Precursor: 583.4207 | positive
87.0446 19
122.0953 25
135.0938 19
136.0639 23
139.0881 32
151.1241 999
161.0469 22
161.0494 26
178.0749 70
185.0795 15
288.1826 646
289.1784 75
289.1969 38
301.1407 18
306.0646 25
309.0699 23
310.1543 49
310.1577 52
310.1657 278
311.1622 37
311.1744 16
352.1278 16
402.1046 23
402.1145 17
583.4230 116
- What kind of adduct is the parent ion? [2M+H]+
- Candidate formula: C15H25N5O
- Calculated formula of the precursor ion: C30H51N10O2+
- Peak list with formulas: 151.1241 C9H15N2+, 139.0881 C7H11N2O+
- Can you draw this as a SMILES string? CCc1nn(C)c(CC)c1CNc1nnc(C(C)(C)C)o1
- MS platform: Bruker timsTOF Pro 2
- CE: stepped 20/40/60 eV
- CCS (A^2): 246.9
